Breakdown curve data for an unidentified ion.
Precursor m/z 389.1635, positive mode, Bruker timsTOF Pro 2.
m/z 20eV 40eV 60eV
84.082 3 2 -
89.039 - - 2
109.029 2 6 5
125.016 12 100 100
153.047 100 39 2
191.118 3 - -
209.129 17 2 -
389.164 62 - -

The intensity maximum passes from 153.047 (C9H10Cl+) at low energy to 125.016 (C7H6Cl+) at high energy.
- What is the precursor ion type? [M+H]+
- What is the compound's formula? C21H25ClN2O3
- Report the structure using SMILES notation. Cc1occc1C(=O)NC1CCN(C(=O)C(C)(C)c2ccccc2Cl)CC1
